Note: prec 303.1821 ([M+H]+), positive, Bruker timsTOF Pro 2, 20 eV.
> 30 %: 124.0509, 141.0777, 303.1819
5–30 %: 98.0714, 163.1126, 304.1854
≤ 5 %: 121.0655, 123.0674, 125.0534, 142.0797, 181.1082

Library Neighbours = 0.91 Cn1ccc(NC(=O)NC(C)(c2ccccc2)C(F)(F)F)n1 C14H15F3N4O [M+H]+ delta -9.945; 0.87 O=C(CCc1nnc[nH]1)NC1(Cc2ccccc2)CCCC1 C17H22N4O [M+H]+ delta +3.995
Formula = C16H22N4O2
Groups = amide; methoxy; benzene ring; pyrazole
Smiles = COc1cccc(CC(C)(C)NC(=O)c2cnn(C)c2N)c1
